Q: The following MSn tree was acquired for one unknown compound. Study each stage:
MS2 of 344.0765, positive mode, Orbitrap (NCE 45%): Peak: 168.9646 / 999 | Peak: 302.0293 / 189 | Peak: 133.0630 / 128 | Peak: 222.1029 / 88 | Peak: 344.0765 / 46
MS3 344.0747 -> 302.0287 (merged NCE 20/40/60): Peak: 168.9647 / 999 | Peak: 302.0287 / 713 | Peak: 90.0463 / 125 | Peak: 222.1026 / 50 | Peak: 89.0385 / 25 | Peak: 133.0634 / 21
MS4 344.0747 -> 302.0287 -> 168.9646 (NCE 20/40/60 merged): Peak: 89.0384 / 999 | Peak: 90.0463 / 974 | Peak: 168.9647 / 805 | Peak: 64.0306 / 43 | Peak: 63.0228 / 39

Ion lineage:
C17H19BrN3+ -(C3H6)-> C14H13BrN3+ -(C7H7N3)-> C7H6Br+
{"adduct": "[M+H]+", "formula": "C17H18BrN3", "smiles": "CC(C)n1c(NCc2ccc(Br)cc2)nc2ccccc21", "name": "N-[(4-BROMOPHENYL)METHYL]-1-(PROPAN-2-YL)-1H-1,3-BENZODIAZOL-2-AMINE"}
